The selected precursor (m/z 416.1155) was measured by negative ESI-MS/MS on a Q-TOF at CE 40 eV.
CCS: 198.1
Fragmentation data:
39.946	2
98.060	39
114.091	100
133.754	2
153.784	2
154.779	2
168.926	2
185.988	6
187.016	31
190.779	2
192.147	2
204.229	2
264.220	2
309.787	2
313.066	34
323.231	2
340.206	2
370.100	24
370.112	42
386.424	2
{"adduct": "[M+HCOO]-", "formula": "C17H23Cl2N3O2", "groups": "alcohol; aniline nitrogen; urea; benzene ring; pyrrolidine; aryl chloride", "smiles": "CC(C)(O)C1CN(C(=O)NC2CCN(c3ccc(Cl)cc3Cl)C2)C1"}
